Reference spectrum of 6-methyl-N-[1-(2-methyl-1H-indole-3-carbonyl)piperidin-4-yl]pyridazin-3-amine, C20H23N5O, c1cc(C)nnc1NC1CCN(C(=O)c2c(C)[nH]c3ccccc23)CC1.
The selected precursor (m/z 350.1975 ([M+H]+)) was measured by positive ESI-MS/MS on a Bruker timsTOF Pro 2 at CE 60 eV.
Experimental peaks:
77.039; I=0.06 / 84.081; I=0.08 / 103.055; I=0.18 / 110.072; I=0.22 / 130.066; I=0.56 / 158.061; I=1.00
Collision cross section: 184.2
